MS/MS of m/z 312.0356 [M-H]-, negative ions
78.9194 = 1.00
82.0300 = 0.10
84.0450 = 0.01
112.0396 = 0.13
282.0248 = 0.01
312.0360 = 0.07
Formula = C12H16BrN3O2
Smiles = C=CC(CO)NC(=O)c1nc(C(C)C)ncc1Br
Instrument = Bruker timsTOF Pro 2
Collision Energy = stepped 20/40/60 eV
Ccs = 165.1
